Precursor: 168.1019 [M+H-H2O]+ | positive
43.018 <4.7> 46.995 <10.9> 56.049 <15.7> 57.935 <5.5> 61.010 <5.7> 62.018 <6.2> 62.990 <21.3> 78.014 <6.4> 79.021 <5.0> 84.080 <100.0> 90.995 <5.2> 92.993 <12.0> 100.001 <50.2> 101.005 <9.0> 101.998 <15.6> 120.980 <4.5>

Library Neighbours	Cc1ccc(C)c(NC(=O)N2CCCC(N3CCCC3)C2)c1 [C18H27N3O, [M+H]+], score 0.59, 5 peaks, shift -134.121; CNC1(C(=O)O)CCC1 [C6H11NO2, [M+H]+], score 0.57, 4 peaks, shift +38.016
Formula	C9H15NO3
Fragments	84.080 C5H10N+; 56.049 C3H6N+; 43.018 C2H3O+
Diagnostic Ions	84.080 = tetrahydropyridinium (piperidine type)
Groups	carboxylic acid, amide, piperidine
Smiles	CC(=O)N1CCCCC1CC(=O)O
Name	1-Acetyl-2-piperidineacetic Acid
Instrument	Orbitrap ID-X
Collision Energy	NCE 60
